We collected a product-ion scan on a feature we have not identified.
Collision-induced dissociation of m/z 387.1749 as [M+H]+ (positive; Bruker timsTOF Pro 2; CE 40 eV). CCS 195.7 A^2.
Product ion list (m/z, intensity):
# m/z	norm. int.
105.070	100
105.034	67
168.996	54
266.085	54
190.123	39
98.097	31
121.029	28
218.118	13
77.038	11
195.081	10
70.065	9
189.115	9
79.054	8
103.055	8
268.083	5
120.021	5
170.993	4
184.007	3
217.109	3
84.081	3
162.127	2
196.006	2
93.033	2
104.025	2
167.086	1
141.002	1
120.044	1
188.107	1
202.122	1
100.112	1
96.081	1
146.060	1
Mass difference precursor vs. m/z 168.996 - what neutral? C14H22N2
Proposed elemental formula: C21H26N2O3S
What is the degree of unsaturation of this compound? 10
Notes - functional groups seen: amide, sulfonamide, benzene ring
Proposed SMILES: O=C(NCCc1ccccc1)c1cccc(S(=O)(=O)N2CCCCCC2)c1
Best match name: 3-(azepane-1-sulfonyl)-N-(2-phenylethyl)benzamide
